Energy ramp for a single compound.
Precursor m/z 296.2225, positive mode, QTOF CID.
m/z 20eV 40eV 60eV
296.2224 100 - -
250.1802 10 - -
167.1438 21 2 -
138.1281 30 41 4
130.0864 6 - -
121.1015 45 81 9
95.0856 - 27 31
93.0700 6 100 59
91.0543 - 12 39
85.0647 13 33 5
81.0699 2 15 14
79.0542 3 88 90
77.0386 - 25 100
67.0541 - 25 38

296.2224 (C17H30NO3+) dominates at low energy and 77.0386 (C6H5+) at high energy.
ADDUCT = [M+H]+
FRAGMENTS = 167.1438 C11H19O+, 138.1281 C9H16N+, 121.1015 C9H13+, 95.0856 C7H11+, 93.0700 C7H9+, 91.0543 C7H7+, 85.0647 C5H9O+, 81.0699 C6H9+
FORMULA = C17H29NO3
NAME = N-{3-ethoxyspiro[3.5]nonan-1-yl}oxane-4-carboxamide
SMILES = CCOC1CC(NC(=O)C2CCOCC2)C12CCCCC2
